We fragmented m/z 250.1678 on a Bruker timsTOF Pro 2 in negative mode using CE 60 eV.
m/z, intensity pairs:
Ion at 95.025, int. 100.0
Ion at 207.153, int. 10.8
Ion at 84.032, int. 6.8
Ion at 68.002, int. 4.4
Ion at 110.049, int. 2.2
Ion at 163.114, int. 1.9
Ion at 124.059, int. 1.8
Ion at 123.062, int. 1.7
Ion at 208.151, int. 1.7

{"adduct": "[M-H]-", "formula": "C12H21N5O", "smiles": "CCC(CC1CCCCC1)C(=O)Nc1nnn[nH]1"}
